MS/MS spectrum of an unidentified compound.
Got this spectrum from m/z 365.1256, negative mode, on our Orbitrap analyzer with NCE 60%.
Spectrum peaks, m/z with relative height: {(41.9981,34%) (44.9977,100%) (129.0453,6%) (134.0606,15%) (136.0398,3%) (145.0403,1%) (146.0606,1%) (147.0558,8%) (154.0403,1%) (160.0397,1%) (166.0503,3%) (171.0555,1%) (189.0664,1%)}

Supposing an [M+HCOO]- ion, M works out to 365.1256 - 44.9982 = 320.1274 Da.
A 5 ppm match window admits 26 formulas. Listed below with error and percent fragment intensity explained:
C18H16N4O2 +0.2 ppm, 100%
C11H16N10S -1.9 ppm, 100%
C13H17ClN8 +2.9 ppm, 100%
Fragment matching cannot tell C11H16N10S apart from C18H16N4O2; the correct formula is C18H16N4O2 (+0.2 ppm, RDBE 13).
Fragment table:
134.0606 C8H8NO-, loss of C11H9N3O3
129.0453 C8H5N2-, loss of C11H12N2O4
41.9981 CNO-, loss of C18H17N3O3; cyanate
Annotation: NC(=O)c1cccc(CCNC(=O)c2ccc3nccnc3c2)c1, C18H16N4O2
